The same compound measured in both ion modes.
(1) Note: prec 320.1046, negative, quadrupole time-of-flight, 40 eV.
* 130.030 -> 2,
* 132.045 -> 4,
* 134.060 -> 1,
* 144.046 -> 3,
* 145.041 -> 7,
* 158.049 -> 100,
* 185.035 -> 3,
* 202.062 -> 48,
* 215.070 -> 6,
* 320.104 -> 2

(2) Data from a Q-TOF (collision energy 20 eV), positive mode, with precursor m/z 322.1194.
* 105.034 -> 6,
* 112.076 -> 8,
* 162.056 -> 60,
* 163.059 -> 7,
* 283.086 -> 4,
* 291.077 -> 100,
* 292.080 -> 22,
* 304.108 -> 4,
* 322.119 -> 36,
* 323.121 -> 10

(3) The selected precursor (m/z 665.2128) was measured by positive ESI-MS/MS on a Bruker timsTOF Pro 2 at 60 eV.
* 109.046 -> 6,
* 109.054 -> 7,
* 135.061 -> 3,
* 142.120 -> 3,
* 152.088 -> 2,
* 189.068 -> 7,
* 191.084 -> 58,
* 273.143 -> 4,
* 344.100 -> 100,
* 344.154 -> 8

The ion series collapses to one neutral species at 321.1119 from 320.1046 as [M-H]-, 321.1121 from 322.1194 as [M+H]+, 321.1118 from 665.2128 as [2M+Na]+.
1. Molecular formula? C18H15N3O3
2. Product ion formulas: from the [2M+Na]+ precursor, 344.100 C18H15N3NaO3+
3. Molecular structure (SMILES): CNC(=O)c1cccc(C(=O)Nc2cc(-c3ccccc3)on2)c1
